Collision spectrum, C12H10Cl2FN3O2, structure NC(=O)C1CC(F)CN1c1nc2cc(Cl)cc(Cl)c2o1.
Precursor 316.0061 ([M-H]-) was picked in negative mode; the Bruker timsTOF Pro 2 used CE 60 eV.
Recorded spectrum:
# s [above 30% of base peak]
199.955; 200.963
# m [5-30%]
101.015; 128.001; 136.990; 163.978; 164.986; 185.951
# w [below 5%]
74.004; 129.009; 165.996; 175.966; 201.947
Collision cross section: 165.1
